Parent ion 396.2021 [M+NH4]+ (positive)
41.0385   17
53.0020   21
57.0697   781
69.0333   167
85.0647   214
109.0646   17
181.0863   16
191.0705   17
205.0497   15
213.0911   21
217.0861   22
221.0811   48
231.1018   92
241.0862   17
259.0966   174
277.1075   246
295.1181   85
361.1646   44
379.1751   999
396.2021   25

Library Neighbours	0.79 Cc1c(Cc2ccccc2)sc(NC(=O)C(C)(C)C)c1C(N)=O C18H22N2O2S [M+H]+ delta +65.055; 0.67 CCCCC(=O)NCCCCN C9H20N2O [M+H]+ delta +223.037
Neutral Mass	378.1679
Candidate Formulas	C20H26O7 (+1.1 ppm), C21H25ClF2N2 (+2.2 ppm), C13H29ClF2N4O2S (+3.9 ppm), C15H28Cl2N6O (-5.0 ppm); 46 CHNOPSFCl formulas within 5 ppm
Formula	C20H26O7
Precursor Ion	C20H30NO7+
Fragments	379.1751 C20H27O7+; 295.1181 C15H19O6+; 277.1075 C15H17O5+; 259.0966 C15H15O4+; 231.1018 C14H15O3+; 85.0647 C5H9O+; 69.0333 C4H5O+; 57.0697 C4H9+
Neutral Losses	H3N (ammonia from the adduct) to 379.1751
Diagnostic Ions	57.0697 = butyl cation
Rdbe	8
Class	Terpene lactones
Smiles	C(C)(CC)C(=O)OC1C2OC(=O)C(=C)C2CC(=O)C(C)C1(O)C(=O)C=CC
Reported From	Ratibida columnifera
Instrument	Orbitrap ID-X
Collision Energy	NCE 15/20/60 merged
